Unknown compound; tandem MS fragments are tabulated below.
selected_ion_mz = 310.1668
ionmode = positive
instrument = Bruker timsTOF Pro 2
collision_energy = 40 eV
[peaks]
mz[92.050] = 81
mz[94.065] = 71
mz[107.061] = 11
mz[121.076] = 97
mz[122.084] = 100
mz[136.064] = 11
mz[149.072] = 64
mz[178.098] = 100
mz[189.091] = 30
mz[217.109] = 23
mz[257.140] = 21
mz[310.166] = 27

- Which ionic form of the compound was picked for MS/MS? [M+H]+
- Formula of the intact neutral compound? C17H19N5O
- Annotation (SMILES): CN(C)c1cc(C(=O)N(CCC#N)Cc2cccnc2)ccn1
- What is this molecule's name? N-(2-cyanoethyl)-2-(dimethylamino)-N-[(pyridin-3-yl)methyl]pyridine-4-carboxamide
